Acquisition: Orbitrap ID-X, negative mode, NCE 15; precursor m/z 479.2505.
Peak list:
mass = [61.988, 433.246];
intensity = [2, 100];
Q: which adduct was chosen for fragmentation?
[M+HCOO]-
Candidate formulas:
C22H34N4O5 (-1.4 ppm), C24H44Cl2S (-4.1 ppm), C26H34N4S (+4.3 ppm); 40 CHNOPSFCl formulas within 5 ppm
So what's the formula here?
C22H34N4O5
Any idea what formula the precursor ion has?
C23H35N4O7-
Proposed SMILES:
O1CCN(CCNC(=O)CC2CCN(C(=O)c3[nH]c(C)c(C(=O)OC)c3C)CC2)CC1
